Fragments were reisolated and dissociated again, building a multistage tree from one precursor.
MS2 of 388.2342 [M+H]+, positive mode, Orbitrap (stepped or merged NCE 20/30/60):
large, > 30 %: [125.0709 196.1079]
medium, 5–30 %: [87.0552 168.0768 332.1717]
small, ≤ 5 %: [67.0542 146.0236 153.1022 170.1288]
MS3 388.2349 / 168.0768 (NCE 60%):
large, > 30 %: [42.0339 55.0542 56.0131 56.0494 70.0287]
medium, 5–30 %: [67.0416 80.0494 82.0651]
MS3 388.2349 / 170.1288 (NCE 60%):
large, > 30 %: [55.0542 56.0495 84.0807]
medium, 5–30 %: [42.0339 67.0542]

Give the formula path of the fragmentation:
C20H30N5O3+, minus C13H20N2O gives C7H10N3O2+
C20H30N5O3+, minus C12H14N2O2 gives C8H16N3O+
Question: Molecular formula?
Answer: C20H29N5O3
Question: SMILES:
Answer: CC(C)(C)NC(=O)c1cccc(NC(=O)N2CCC(N3CCNC3=O)CC2)c1
